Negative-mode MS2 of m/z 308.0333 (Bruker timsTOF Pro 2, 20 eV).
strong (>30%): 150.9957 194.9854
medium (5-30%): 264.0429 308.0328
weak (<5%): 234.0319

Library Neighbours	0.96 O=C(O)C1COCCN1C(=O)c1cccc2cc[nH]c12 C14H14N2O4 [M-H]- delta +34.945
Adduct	[M-H]-
Formula	C14H12ClNO5
Smiles	O=C(O)C1COCCN1C(=O)c1cc2cc(Cl)ccc2o1
